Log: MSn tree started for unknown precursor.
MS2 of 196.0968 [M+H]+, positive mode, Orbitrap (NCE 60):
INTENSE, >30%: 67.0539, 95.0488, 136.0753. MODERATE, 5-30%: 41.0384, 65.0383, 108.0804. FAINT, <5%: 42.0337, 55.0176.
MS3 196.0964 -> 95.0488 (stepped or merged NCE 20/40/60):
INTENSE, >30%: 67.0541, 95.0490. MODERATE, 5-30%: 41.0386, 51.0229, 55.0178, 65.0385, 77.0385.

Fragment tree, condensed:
C10H14NO3+ -(C4H7NO2)-> C6H7O+
- Provide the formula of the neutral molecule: C10H13NO3
- Deduced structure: Cc1nc2c(o1)CCCC2CC(=O)O
